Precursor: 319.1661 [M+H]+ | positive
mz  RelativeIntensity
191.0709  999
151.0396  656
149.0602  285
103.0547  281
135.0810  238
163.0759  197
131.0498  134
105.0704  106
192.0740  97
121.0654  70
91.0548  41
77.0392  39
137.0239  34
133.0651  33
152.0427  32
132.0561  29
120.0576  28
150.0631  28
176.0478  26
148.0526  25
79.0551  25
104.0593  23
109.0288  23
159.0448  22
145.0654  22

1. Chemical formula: C17H22N2O4
2. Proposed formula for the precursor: C17H23N2O4+
3. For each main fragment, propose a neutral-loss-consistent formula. 191.0709 C11H11O3+; 163.0759 C10H11O2+; 151.0396 C8H7O3+; 149.0602 C9H9O2+; 135.0810 C9H11O+; 131.0498 C9H7O+; 105.0704 C8H9+; 103.0547 C8H7+
4. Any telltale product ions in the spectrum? 77.0392 = phenyl
5. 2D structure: O=C1CCC(NC(=O)c2ccc(OC3CC3)cc2OC)C(C)N1
6. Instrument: Bruker timsTOF Pro 2
7. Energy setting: 40 eV
8. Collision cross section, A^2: 181.3
